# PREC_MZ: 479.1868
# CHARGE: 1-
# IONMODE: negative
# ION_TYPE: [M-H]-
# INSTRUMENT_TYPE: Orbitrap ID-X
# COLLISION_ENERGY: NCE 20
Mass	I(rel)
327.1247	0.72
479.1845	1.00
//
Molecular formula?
C24H28N6O3S
Determine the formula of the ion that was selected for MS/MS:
C24H27N6O3S-
Chemical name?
Sulfatinib
Top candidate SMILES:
Cc1cc2cc(Oc3ccnc(Nc4cccc(CS(=O)(=O)NCCN(C)C)c4)n3)ccc2[nH]1
